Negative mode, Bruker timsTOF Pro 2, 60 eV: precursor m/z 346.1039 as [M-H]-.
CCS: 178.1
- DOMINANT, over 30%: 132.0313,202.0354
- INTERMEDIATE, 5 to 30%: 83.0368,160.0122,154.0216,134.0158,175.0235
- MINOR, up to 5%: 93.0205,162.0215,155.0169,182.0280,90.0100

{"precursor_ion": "C15H11F3N7-", "formula": "C15H12F3N7", "rdbe": "12", "smiles": "CC(Nc1cc(C(F)(F)F)nc2ncnn12)c1nc2ccccc2[nH]1"}
